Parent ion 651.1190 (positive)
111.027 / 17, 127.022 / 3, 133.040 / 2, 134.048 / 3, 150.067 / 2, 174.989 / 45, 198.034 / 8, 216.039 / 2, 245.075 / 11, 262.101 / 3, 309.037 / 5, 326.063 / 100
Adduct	[2M+H]+
Neutral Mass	325.0555
Formula	C13H15N3O3S2
Fragments	174.989 C6H7O2S2+; 111.027 C6H7S+
Smiles	CCc1ccc(S(=O)(=O)Nc2cccc(NC(N)=O)c2)s1
Instrument	Bruker timsTOF Pro 2
Collision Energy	stepped 20/40/60 eV
Ccs	241.8
